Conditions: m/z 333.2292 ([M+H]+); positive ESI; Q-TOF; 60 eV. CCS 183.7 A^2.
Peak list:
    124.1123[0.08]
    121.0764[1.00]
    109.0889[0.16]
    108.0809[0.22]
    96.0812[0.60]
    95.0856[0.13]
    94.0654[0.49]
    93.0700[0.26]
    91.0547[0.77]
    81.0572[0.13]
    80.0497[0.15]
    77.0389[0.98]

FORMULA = C18H28N4O2
RDBE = 7
NAME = 3-{3-ethoxyspiro[3.3]heptan-1-yl}-3-methyl-1-(4,5,6,7-tetrahydro-1H-indazol-6-yl)urea
SMILES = CCOC1CC(N(C)C(=O)NC2CCc3cn[nH]c3C2)C12CCC2
